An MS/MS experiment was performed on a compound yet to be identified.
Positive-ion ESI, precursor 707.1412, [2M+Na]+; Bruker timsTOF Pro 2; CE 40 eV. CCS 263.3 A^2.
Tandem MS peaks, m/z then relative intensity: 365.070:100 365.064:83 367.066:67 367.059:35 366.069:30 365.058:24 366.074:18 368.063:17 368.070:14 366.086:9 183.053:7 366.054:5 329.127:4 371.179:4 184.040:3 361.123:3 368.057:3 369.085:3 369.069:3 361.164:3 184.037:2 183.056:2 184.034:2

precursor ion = C36H30Cl2N4NaO6+
formula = C18H15ClN2O3
rdbe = 12
groups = carboxylic acid, amide, benzene ring, indole, aryl chloride
smiles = C(=O)(NC(CC(=O)O)c1cccc(Cl)c1)c1cccc2[nH]ccc12
